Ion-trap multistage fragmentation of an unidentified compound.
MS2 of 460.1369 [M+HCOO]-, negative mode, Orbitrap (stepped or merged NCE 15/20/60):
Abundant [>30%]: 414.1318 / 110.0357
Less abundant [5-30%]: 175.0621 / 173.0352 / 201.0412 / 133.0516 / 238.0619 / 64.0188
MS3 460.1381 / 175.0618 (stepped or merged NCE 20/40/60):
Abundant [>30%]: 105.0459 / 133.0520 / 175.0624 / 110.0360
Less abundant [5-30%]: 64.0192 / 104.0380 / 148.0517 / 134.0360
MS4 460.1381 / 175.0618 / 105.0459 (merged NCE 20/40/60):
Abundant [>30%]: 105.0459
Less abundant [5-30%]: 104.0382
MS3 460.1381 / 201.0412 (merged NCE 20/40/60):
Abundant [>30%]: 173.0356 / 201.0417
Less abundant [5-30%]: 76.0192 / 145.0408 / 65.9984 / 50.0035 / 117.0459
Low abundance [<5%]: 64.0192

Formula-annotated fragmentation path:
C22H18N7O5-, minus C13H13N3O3 gives C9H5N4O2-
Question: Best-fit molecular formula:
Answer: C21H17N7O3
Question: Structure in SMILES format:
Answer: Cc1c(C(=O)Nc2cccc(C(=O)Nc3ccncc3)c2)cnn1-c1ccc(=O)[nH]n1
